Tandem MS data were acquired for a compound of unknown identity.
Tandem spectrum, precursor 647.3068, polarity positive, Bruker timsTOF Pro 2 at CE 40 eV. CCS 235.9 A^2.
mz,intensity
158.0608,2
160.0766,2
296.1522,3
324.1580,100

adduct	[2M+H]+
formula	C16H17N7O
name	5-methyl-4-{3-methyl-5H,6H,7H,8H-[1,2,4]triazolo[4,3-a]pyrazine-7-carbonyl}-1-phenyl-1H-1,2,3-triazole
smiles	Cc1c(C(=O)N2CCn3c(C)nnc3C2)nnn1-c1ccccc1
